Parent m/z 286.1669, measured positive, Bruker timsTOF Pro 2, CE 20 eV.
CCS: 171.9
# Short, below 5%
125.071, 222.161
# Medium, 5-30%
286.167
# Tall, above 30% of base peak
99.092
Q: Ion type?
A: [M+H]+
Q: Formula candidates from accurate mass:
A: C12H20FN5O2 (-1.7 ppm), C15H19N5O (+2.3 ppm), C11H24FNO6 (+3.0 ppm), C13H24N3O2P (-3.5 ppm), C9H21F2N5O3 (-5.7 ppm); 14 CHNOPSFCl formulas within 10 ppm
Q: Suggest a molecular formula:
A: C15H19N5O
Q: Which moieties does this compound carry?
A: amide, secondary amine, tertiary amine, benzene ring, piperazine, pyrazole
Q: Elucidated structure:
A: CN1CCNCC1C(=O)Nc1c[nH]nc1-c1ccccc1
